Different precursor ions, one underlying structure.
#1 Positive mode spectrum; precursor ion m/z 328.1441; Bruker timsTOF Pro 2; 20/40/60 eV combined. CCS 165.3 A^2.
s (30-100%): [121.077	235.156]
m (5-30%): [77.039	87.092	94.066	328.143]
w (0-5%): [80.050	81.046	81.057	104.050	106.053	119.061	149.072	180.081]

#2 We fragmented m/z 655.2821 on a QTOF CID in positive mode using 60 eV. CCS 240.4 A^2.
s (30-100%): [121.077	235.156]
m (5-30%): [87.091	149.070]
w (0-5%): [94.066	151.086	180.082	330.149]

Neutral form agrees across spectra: 327.1368 from 328.1441 as [M+H]+, 327.1374 from 655.2821 as [2M+H]+.
What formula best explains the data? C13H21N5O3S
Peak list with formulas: from the [2M+H]+ precursor, 235.156 C12H19N4O+; 151.086 C8H11N2O+; 149.070 C8H9N2O+; 121.077 C7H9N2+; 87.091 C4H11N2+
Molecular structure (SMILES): CNS(=O)(=O)N1CCN(C(=O)C2CCc3cn[nH]c3C2)CC1
